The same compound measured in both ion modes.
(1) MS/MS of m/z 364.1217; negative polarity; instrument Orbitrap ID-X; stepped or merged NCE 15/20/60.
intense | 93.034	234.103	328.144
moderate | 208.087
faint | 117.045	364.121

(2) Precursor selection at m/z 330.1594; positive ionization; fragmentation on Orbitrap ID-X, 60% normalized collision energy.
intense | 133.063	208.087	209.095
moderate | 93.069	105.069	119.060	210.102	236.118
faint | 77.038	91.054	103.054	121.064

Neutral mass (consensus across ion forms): 329.1523 from 364.1217 as [M+Cl]-, 329.1521 from 330.1594 as [M+H]+
1. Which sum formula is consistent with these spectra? C21H19N3O
2. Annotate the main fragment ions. from the [M+H]+ precursor, 236.118 C15H14N3+, 209.095 C13H11N3+, 208.087 C13H10N3+, 133.063 C7H7N3+, 105.069 C8H9+
3. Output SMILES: c1ccc(Nc2nc3ccccc3n2CCOc2ccccc2)cc1
